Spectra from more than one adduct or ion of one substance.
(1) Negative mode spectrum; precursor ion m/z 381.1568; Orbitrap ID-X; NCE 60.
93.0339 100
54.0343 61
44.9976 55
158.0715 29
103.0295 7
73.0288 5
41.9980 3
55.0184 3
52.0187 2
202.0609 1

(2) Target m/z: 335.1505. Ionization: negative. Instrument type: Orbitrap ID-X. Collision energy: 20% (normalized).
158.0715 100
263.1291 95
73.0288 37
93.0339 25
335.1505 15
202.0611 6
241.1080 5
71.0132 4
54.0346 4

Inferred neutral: 336.1586 from 381.1568 as [M+HCOO]-, 336.1578 from 335.1505 as [M-H]-
formula	C19H20N4O2
fragments	from the [M-H]- precursor, 263.1291 C16H15N4-; 241.1080 C13H13N4O-; 158.0715 C9H8N3-; 93.0339 C6H5O-; 73.0288 C3H5O2-
smiles	c1cnccc1-c1cc(CNC(=O)C(C)Oc2ccccc2)n(C)n1
